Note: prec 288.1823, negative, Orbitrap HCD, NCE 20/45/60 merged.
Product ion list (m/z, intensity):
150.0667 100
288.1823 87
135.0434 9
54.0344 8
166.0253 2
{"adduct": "[M-H]-", "candidate_formulas": "C15H31NS2 (-0.7 ppm), C10H23F4N5 (+2.1 ppm), C14H27NO5 (+2.3 ppm), C15H23N5O (-2.4 ppm)", "formula": "C15H23N5O", "groups": "amide; pyrazole", "smiles": "n1[nH]c(CC)c(C)c1NC(=O)c1cc(C(C)(C)C)nn1C"}
